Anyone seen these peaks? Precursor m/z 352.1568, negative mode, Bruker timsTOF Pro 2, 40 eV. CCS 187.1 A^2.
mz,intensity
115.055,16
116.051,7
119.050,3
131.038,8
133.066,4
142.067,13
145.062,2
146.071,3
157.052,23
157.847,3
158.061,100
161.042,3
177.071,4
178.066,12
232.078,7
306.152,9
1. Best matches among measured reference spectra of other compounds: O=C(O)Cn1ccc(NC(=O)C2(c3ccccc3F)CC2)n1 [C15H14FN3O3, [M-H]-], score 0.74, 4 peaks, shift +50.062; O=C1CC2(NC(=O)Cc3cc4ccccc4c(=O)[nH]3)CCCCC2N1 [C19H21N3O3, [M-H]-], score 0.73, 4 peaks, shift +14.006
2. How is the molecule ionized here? [M+HCOO]-
3. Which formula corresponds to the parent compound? C17H22FNO3
4. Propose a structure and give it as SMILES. O=C(NCC(O)COCC1CC1)C1CC1c1ccccc1F
